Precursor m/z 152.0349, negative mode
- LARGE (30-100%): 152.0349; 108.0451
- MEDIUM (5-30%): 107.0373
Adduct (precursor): [M-H]-. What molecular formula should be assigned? C7H7NO3. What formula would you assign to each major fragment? 108.0451 C6H6NO-, 107.0373 C6H5NO-. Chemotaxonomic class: Benzene and substituted derivatives / Benzoic acids and derivatives. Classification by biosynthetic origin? Amino acids and Peptides > Small peptides > Aminoacids. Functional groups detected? carboxylic acid, phenol, aniline nitrogen, benzene ring. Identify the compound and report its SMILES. Nc1c(O)cccc1C(=O)O. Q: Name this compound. 2-Amino-3-hydroxybenzoic acid. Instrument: Orbitrap ID-X. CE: stepped or merged NCE 15/20/60.
